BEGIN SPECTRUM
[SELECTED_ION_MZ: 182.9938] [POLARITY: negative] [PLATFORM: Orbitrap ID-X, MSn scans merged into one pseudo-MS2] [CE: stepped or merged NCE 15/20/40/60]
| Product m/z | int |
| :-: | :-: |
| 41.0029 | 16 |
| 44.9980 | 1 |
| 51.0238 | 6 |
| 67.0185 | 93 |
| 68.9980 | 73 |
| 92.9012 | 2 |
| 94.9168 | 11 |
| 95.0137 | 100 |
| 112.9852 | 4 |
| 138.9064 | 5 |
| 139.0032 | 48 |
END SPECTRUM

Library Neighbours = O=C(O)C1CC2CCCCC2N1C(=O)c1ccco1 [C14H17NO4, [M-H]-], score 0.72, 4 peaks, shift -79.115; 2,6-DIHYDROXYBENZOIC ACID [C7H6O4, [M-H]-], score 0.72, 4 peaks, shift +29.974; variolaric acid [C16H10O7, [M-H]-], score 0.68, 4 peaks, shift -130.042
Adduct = [M-H]-
Candidate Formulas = C7H4O6 (+1.6 ppm), C5H6F2O3S (+2.7 ppm), C8H8OS2 (-3.2 ppm); 4 CHNOPSFCl formulas within 5 ppm
Formula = C7H4O6
Class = Organoheterocyclic compounds > Pyrans > Pyranones and derivatives
Smiles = c1(C(=O)O)cc(=O)cc(C(=O)O)o1
Name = Chelidonic acid
